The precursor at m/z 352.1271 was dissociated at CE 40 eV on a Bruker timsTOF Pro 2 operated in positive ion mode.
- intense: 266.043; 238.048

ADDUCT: [M+H]+
NEUTRAL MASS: 351.1195
FORMULA: C17H16F3N3O2
FRAGMENTS: 266.043 C13H7F3NO2+, 238.048 C12H7F3NO+
SMILES: NC1CCN(C(=O)c2ccc(Oc3ccc(C(F)(F)F)cn3)cc2)C1
NAME: 1-(4-{[5-(trifluoromethyl)pyridin-2-yl]oxy}benzoyl)pyrrolidin-3-amine
